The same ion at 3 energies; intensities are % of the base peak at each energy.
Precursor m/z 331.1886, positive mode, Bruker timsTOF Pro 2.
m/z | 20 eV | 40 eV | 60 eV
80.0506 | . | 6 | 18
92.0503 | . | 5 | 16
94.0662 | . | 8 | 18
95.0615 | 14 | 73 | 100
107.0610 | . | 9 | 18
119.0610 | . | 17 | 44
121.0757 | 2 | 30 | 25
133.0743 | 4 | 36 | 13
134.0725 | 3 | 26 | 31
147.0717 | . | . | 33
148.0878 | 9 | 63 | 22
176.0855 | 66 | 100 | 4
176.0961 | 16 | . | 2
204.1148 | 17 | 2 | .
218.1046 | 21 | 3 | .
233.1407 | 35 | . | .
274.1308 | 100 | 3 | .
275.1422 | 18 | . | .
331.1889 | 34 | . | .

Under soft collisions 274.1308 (C13H16N5O2+) leads; under hard collisions 95.0615 (C5H7N2+) leads.
Q: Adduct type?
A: [M+H]+
Q: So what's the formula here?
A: C16H22N6O2
Q: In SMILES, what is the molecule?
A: CCc1nc(CNC2CC(=O)N(C3CC3)C2c2ccnn2C)no1
